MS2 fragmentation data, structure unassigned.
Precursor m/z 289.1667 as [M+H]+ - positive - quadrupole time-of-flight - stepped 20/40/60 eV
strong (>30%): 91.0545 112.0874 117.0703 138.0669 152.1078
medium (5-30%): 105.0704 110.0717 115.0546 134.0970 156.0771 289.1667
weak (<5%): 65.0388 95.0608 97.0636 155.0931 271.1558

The [M+H]+ assignment implies a neutral mass of 289.1667 - 1.0073 = 288.1594 Da.
Against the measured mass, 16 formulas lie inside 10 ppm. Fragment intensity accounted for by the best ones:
C12H21FN4O3 -1.2 ppm, 85%
C15H20N4O2 +2.8 ppm, 100%
C10H21ClN8 +5.7 ppm, 67%
C8H17FN10O +8.1 ppm, 83%
C12H24N4O2S -8.9 ppm, 85%
We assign C15H20N4O2, which fits the MS/MS peaks best (+2.8 ppm; RDBE = 8).
Fragment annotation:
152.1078 C9H14NO+, loss of C6H7N3O
138.0669 C6H8N3O+, loss of C9H13NO
134.0970 C9H12N+, loss of C6H9N3O2
117.0703 C9H9+, loss of C6H12N4O2
115.0546 C9H7+, loss of C6H14N4O2
112.0874 C5H10N3+, loss of C10H11NO2
110.0717 C5H8N3+, loss of C10H13NO2
105.0704 C8H9+, loss of C7H12N4O2
91.0545 C7H7+, loss of C8H14N4O2; benzyl/tropylium
Substructures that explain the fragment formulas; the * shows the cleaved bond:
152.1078 *NC(CO)Cc1ccccc1
138.0669 *C(=O)Nc1cc(C)n(C)n1
134.0970 *CC(Cc1ccccc1)N*
117.0703 *CC(*)Cc1ccccc1
Record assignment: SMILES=Cc1cc(NC(=O)NC(CO)Cc2ccccc2)nn1C; formula=C15H20N4O2
